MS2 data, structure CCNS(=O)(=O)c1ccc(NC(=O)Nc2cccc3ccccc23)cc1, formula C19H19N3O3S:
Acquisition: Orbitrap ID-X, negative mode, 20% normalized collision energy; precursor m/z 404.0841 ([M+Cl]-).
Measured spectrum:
199.0541 999 C8H11N2O2S-
225.0336 157 C9H9N2O3S-
368.1072 68 C19H18N3O3S-
